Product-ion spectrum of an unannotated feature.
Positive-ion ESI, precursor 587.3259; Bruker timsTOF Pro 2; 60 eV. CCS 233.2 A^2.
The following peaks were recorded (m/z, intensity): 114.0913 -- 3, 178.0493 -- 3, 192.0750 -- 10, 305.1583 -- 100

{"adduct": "[2M+Na]+", "neutral_mass": "282.1692", "precursor_ion": "C26H44N8NaO6+", "fragments": "305.1583 C13H22N4NaO3+; 192.0750 C7H11N3NaO2+", "formula": "C13H22N4O3", "rdbe": "5", "groups": "amide, methoxy, tertiary amine, pyrrolidine, pyrazole", "smiles": "COCCn1ccc(NC(=O)C2CC(OC)CN2C)n1"}
